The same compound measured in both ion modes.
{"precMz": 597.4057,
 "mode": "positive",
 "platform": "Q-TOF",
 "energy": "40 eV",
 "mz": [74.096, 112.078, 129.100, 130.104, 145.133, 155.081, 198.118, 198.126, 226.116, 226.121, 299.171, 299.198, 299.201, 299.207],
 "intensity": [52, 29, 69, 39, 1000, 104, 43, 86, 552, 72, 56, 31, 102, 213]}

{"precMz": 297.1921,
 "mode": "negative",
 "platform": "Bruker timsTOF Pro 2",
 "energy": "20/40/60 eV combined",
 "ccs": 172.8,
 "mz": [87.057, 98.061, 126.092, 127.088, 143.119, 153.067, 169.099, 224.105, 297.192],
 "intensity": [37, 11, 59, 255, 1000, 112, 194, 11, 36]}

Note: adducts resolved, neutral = 298.1992 from 597.4057 as [2M+H]+, 298.1994 from 297.1921 as [M-H]-.
{"formula": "C14H26N4O3", "fragments": "from the [M-H]- precursor, 169.099 C8H13N2O2-; 153.067 C7H9N2O2-; 143.119 C7H15N2O-; 127.088 C6H11N2O-; 126.092 C7H12NO-", "name": "N-(butan-2-yl)-2-({[2-(cyclopropylformamido)ethyl]carbamoyl}amino)propanamide", "smiles": "CCC(C)NC(=O)C(C)NC(=O)NCCNC(=O)C1CC1"}
